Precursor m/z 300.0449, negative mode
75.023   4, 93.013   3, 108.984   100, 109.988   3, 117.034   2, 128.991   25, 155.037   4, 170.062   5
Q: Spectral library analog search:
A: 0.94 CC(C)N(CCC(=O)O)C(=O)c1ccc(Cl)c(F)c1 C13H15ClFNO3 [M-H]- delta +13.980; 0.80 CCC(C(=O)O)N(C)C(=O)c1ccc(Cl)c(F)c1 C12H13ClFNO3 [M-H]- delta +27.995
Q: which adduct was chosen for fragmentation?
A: [M-H]-
Q: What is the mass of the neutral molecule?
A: 301.0517
Q: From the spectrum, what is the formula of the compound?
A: C13H13ClFNO4
Q: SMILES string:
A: O=C(NC1(C(=O)O)CCOCC1)c1ccc(Cl)c(F)c1
Q: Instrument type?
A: Bruker timsTOF Pro 2
Q: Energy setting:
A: 60 eV
Q: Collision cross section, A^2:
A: 165.9
